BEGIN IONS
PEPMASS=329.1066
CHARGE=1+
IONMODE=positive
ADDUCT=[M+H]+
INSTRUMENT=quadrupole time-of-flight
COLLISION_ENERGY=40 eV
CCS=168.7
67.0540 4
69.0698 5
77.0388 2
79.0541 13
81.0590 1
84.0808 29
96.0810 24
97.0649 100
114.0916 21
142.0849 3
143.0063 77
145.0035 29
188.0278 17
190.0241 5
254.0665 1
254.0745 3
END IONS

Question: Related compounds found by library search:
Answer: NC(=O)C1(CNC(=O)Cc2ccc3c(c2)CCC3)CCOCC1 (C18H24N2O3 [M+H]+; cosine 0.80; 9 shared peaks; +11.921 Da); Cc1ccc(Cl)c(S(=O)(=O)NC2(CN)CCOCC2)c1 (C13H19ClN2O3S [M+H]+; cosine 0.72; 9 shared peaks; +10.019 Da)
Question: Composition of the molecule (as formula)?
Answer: C15H18ClFN2O3
Question: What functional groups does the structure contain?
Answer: amide; benzene ring; aryl fluoride; aryl chloride
Question: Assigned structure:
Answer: NC(=O)C1(CNC(=O)Cc2c(F)cccc2Cl)CCOCC1
